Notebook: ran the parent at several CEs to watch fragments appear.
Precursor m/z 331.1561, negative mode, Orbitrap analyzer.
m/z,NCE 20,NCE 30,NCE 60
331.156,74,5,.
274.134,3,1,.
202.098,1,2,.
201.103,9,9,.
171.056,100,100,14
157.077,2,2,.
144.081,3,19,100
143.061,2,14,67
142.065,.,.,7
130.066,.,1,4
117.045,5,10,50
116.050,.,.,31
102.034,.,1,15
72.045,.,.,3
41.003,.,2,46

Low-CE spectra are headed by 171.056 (C10H7N2O-); high-CE spectra are headed by 144.081 (C10H10N-).
Question: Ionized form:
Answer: [M-H]-
Question: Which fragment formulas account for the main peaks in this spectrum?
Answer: 171.056 C10H7N2O-; 144.081 C10H10N-; 143.061 C9H7N2-; 117.045 C7H5N2-; 116.050 C8H6N-; 102.034 C7H4N-; 41.003 C2HO-
Question: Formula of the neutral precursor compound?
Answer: C20H20N4O
Question: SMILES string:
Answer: CC(c1cccc(C#N)c1)N(C)C(=O)CCc1[nH]nc2ccccc12
